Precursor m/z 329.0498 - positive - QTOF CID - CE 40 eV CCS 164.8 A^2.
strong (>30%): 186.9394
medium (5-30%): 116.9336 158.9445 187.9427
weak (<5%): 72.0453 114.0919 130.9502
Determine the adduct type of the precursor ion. [M+H]+. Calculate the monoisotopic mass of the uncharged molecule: 328.0423. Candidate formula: C13H17BrN2O3. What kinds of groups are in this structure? amide, pyrrolidine, furan, aryl bromide. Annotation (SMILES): Cc1oc(Br)cc1C(=O)N1CCC(C(=O)N(C)C)C1.
